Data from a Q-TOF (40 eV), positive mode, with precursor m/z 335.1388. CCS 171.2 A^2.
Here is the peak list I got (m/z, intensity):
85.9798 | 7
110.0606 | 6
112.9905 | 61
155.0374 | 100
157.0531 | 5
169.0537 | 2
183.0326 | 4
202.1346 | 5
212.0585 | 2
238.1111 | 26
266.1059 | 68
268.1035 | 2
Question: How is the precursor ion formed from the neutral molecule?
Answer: [M+H]+
Question: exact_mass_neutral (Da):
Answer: 334.1309
Question: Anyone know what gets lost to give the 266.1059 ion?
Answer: C2H3N3
Question: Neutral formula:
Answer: C15H19ClN6O
Question: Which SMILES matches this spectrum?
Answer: n1cc(Cl)c(C(=O)N2CCCC2Cn2ccnn2)nc1C(C)C
